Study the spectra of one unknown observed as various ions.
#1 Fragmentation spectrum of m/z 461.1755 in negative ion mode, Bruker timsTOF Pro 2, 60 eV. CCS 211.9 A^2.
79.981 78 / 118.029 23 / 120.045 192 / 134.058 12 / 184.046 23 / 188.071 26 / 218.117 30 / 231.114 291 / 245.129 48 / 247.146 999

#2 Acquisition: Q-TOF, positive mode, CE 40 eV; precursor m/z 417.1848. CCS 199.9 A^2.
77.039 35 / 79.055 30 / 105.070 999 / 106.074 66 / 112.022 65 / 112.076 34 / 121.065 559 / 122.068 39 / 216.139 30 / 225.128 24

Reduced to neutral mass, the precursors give 416.1773 from 461.1755 as [M+HCOO]-, 416.1775 from 417.1848 as [M+H]+.
Q: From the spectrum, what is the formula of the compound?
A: C22H28N2O4S
Q: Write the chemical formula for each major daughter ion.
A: from the [M+HCOO]- precursor, 247.146 C14H19N2O2-, 245.129 C14H17N2O2-, 231.114 C13H15N2O2-, 120.045 C7H6NO-, 79.981 H2NO2S-
Q: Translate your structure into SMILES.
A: S(=O)(=O)(Cc1ccccc1C)N1CCC(C(=O)NCc2ccc(OC)cc2)CC1
